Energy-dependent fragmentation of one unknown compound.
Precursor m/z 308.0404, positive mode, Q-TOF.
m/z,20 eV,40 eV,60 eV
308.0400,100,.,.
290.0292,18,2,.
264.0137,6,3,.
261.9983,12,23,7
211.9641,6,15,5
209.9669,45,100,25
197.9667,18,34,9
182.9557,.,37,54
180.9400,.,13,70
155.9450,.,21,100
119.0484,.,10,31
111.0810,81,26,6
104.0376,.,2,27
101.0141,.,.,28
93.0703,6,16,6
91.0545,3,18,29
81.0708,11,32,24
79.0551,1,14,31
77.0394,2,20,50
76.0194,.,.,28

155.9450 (C5H3BrN+) becomes the base peak at high energy, while 308.0400 (C13H15BrN3O+) holds that role at low energy.
Q: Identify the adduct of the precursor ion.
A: [M+H]+
Q: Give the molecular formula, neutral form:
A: C13H14BrN3O
Q: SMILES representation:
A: Brc1cnc(NC2CC23CCOCC3)c(C#N)c1
Q: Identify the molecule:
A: 5-bromo-2-({6-oxaspiro[2.5]octan-1-yl}amino)pyridine-3-carbonitrile
